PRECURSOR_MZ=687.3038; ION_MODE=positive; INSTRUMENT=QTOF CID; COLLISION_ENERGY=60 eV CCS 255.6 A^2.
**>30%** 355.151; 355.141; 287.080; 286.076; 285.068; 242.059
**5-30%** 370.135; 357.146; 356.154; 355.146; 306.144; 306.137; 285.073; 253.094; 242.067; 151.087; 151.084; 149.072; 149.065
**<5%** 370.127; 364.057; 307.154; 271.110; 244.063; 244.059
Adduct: [2M+Na]+. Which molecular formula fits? C18H24N2O2S. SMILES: CC(C)=CCSc1ccccc1C(=O)N1CCCC(C(N)=O)C1. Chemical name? 1-{2-[(3-methylbut-2-en-1-yl)sulfanyl]benzoyl}piperidine-3-carboxamide.
